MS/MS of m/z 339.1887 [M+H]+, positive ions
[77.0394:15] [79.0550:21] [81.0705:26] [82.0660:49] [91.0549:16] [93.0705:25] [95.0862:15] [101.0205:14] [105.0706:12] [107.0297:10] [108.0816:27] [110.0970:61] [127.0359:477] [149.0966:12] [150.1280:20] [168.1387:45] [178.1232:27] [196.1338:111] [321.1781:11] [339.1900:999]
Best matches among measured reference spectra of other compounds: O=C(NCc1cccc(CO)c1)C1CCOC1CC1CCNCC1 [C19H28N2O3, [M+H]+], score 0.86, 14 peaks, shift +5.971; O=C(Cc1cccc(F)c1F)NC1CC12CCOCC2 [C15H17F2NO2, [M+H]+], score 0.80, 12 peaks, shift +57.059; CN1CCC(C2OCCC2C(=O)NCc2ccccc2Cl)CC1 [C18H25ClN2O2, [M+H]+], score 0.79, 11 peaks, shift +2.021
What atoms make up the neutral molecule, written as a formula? C18H24F2N2O2
Annotate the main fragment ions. 196.1338 C11H18NO2+; 127.0359 C7H5F2+; 110.0970 C7H12N+
Give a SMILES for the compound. O=C(NCc1ccc(F)cc1F)C1CCOC1CC1CCNCC1
Instrument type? Bruker timsTOF Pro 2
Collision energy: stepped 20/40/60 eV
Collision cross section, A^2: 175.6
